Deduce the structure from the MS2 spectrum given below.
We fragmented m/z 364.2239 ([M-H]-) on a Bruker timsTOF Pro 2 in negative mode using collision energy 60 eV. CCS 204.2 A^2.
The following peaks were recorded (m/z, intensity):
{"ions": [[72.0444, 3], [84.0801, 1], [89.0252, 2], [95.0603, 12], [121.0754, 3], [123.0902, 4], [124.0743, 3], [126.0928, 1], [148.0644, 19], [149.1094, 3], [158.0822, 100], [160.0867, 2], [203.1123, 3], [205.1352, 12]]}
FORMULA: C19H31N3O4
GROUPS: carboxylic acid; amide; pyrazole
SMILES: C1CC(N(CC(=O)O)C(=O)CCc2c(C)nn(CC(C)C)c2C)CCO1
